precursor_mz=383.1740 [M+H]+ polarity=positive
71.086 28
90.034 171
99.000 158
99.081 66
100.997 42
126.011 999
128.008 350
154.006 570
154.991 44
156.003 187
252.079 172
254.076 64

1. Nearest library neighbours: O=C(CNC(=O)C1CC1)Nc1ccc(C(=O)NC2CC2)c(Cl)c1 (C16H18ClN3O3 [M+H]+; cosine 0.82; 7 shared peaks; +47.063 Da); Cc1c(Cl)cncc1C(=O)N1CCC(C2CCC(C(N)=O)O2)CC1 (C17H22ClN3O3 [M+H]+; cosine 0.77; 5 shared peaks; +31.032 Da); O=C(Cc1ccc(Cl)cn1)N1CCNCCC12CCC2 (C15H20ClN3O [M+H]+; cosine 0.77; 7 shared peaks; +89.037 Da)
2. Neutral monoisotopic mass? 382.1659
3. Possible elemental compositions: C15H28FN2O6P (-0.5 ppm), C19H27ClN2O4 (+2.1 ppm), C11H25F3N4O7 (-2.1 ppm), C16H29F2N2O2PS (+3.1 ppm), C15H29ClFN4O2P (-8.8 ppm); 89 CHNOPSFCl formulas within 10 ppm
4. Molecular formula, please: C19H27ClN2O4
5. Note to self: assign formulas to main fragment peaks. 252.079 C13H15ClNO2+; 154.006 C7H5ClNO+; 126.011 C6H5ClN+; 99.081 C6H11O+; 90.034 C6H4N+
6. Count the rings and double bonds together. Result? 7
7. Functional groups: carboxylic acid; amide; benzene ring; aryl chloride
8. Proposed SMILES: CCC(C)N(CC(=O)O)C(=O)c1cc(NC(=O)CC(C)(C)C)ccc1Cl
9. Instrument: Bruker timsTOF Pro 2
10. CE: 60 eV
11. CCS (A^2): 193.3
